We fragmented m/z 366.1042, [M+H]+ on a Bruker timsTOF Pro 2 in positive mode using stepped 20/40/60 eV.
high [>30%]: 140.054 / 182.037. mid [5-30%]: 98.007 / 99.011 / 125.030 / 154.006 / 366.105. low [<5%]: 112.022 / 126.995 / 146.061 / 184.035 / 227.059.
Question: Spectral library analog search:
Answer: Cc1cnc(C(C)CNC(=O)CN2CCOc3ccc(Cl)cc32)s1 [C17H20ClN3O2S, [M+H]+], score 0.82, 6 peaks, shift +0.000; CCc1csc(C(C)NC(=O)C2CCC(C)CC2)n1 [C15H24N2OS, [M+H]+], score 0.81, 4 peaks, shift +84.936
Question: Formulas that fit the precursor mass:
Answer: C10H11F4N9O2 (-0.7 ppm), C17H20ClN3O2S (+1.2 ppm), C16H9F2N9 (+5.5 ppm), C13H26Cl2FNO3S (-6.9 ppm), C13H24N3O3PS2 (-7.5 ppm); 118 CHNOPSFCl formulas within 10 ppm
Question: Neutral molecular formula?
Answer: C17H20ClN3O2S
Question: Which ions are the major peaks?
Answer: 182.037 C9H9ClNO+; 140.054 C7H10NS+; 125.030 C6H7NS+
Question: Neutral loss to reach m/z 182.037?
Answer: C8H12N2OS
Question: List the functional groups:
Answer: amide, aniline nitrogen, benzene ring, thiazole, aryl chloride
Question: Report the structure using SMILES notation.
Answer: n1ccsc1C(C)(CC)NC(=O)CN1CCOc2ccc(Cl)cc21
